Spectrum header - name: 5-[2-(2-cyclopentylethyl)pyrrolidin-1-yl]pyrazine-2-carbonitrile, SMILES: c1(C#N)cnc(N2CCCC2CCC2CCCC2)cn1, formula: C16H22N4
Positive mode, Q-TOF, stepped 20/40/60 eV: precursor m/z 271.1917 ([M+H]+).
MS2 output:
77.014:6[C4HN2+] 81.071:5[C6H9+] 95.086:10[C7H11+] 104.025:7[C5H2N3+] 106.040:16[C5H4N3+] 121.052:4[C5H5N4+] 133.051:63[C6H5N4+] 271.192:100[C16H23N4+]
